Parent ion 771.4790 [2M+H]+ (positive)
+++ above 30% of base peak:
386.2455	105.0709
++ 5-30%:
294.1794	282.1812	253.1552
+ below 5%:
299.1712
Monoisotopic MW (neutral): 385.2365
Best-fit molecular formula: C22H31N3O3
Which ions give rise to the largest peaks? 386.2455 C22H32N3O3+; 294.1794 C15H24N3O3+; 282.1812 C14H24N3O3+; 253.1552 C13H21N2O3+; 105.0709 C8H9+
Annotation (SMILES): Cc1ccc(CN2CC(C(=O)N3CCC(NC(=O)C(C)C)CC3)CC2=O)cc1
Which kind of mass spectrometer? Bruker timsTOF Pro 2
Collision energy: 40 eV
Collision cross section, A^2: 281.5
